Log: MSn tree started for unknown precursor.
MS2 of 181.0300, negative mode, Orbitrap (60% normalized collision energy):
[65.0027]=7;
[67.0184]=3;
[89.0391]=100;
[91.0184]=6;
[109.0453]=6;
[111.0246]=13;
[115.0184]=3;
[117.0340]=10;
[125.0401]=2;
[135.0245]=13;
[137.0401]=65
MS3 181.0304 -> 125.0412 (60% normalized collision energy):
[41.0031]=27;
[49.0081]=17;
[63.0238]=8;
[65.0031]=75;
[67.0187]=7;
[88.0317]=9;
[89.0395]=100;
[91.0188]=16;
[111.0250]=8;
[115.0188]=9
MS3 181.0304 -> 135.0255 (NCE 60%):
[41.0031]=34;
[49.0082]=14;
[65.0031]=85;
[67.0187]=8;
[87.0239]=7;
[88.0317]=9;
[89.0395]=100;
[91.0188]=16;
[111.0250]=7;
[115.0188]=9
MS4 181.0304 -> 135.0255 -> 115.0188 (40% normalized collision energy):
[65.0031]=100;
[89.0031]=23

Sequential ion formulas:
C9H6FO3- -(C2O2)-> C7H6FO-
C9H6FO3- -(CH2O2)-> C8H4FO- -(FH)-> C8H3O-
- How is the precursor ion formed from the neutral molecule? [M-H]-
- Give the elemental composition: C9H7FO3
- Elucidated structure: OC(=O)C1Cc2cccc(F)c2O1
